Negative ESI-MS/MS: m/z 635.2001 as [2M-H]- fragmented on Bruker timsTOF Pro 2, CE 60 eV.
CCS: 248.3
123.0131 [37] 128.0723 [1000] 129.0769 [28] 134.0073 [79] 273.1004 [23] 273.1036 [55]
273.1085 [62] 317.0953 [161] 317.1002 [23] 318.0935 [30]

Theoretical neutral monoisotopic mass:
318.1038
Deduce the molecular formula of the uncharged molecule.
C16H18N2O3S
Annotate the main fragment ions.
134.0073 C7H4NS-, 128.0723 C6H10NO2-
Total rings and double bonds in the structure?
9
Name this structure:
1-[3-(1,3-benzothiazol-2-yl)propanamido]cyclopentane-1-carboxylic acid
Inferred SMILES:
O=C(CCc1nc2ccccc2s1)NC1(C(=O)O)CCCC1
